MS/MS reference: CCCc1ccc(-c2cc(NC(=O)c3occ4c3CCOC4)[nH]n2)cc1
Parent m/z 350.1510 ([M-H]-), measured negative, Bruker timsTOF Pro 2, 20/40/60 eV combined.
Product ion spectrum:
peak_mz=197.0597, abundance=0.34
peak_mz=226.0989, abundance=0.70, assignment=C13H12N3O-
peak_mz=234.0926, abundance=0.04
peak_mz=263.1063, abundance=0.04
peak_mz=264.1395, abundance=0.03
peak_mz=292.1454, abundance=0.12, assignment=C18H18N3O-
peak_mz=320.1401, abundance=0.06, assignment=C19H18N3O2-
peak_mz=350.1514, abundance=1.00, assignment=C20H20N3O3-
CCS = 198.1
